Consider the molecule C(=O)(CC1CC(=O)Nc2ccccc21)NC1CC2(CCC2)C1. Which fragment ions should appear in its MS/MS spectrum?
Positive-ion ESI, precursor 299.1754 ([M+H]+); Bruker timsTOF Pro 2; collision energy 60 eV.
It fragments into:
strong (>30%): 128.0504 [C9H6N+]
medium (5-30%): 101.0396 [C8H5+] 146.0609 [C9H8NO+]
weak (<5%): 77.0396 [C6H5+] 91.0552 [C7H7+]
Collision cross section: 176.8
